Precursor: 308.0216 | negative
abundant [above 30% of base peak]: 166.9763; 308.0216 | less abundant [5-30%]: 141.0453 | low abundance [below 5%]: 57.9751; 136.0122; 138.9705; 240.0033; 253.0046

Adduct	[M-H]-
Candidate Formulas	C10H8F4N3O2P (-0.5 ppm), C9H13ClFN5S2 (+1.2 ppm), C12H6F3N5S (-2.3 ppm), C8H15Cl2F2N3OS (+2.5 ppm), C12H3F4N5O (+4.9 ppm); 36 CHNOPSFCl formulas within 5 ppm
Formula	C12H6F3N5S
Smiles	FC(F)(F)c1nnc2sc(-c3c[nH]c4ccccc34)nn12
Name	3-[3-(trifluoromethyl)[1,2,4]triazolo[3,4-b][1,3,4]thiadiazol-6-yl]-1H-indole
Instrument	Orbitrap ID-X
Collision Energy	NCE 20
